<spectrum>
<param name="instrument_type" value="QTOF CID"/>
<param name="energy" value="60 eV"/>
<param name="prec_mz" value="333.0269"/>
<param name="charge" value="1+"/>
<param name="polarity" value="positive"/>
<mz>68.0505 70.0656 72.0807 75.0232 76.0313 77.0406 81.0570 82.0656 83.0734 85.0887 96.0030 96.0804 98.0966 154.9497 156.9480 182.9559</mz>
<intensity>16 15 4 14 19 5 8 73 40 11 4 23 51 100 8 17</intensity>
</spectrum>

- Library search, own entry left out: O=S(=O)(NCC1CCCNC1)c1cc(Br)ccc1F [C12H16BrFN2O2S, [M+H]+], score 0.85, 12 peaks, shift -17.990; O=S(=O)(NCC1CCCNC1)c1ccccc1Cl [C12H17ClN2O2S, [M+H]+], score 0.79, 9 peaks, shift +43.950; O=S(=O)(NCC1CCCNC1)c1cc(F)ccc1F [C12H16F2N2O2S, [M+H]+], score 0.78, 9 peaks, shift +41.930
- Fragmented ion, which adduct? [M+H]+
- Predicted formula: C12H17BrN2O2S
- Formula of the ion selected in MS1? C12H18BrN2O2S+
- Give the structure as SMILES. CC1(C)NCCC1NS(=O)(=O)c1cccc(Br)c1
